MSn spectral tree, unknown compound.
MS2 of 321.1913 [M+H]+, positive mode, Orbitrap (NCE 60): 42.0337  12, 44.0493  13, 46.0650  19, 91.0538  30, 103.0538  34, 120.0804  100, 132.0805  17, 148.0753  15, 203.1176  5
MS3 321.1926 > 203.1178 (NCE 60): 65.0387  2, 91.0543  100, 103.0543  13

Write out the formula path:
C16H25N4O3+ -(C4H10N2O2)-> C12H15N2O+
FORMULA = C16H24N4O3
SMILES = CC(NC(=O)CNC(C)(C(N)=O)c1ccccc1)C(=O)N(C)C
